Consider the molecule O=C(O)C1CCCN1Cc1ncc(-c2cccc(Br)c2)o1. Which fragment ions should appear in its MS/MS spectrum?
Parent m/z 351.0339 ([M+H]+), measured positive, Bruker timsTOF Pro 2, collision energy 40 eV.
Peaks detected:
abundant, above 30% of base peak:
180.9654
less abundant, 5-30%:
100.0764 102.0470 128.0716 235.9713
low abundance, below 5%:
70.0655
